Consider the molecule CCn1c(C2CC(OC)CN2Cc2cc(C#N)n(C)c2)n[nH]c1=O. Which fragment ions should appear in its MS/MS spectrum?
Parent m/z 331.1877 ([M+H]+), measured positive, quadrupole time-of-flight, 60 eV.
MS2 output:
|Ion m/z|height|
|---|---|
|78.0350|6|
|92.0499|9|
|92.0642|2|
|103.0289|5|
|118.0545|3|
|119.0608|100|
|120.0687|2|
|166.1589|2|
CCS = 183.3
